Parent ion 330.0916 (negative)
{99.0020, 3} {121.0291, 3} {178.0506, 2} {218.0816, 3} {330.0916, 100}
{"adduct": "[M-H]-", "formula": "C16H17N3O3S", "smiles": "COC(=O)c1ccc(C(=O)NC2CCN(c3nccs3)C2)cc1", "instrument": "Orbitrap ID-X", "collision_energy": "NCE 20%"}
